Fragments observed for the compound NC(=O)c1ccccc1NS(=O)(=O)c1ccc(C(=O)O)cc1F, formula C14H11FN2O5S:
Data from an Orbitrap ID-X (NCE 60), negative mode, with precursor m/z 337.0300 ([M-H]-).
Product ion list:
41.9981=50 = CNO-,
82.9604=8,
91.0422=17 = C6H5N-,
92.0501=16 = C6H6N-,
95.0299=10 = C6H4F-,
111.0248=12 = C6H4FO-,
117.0454=29 = C7H5N2-,
132.0324=27,
133.0397=10 = C7H5N2O-,
153.9972=8,
166.0656=100,
191.0608=11,
194.0606=16,
209.0717=8
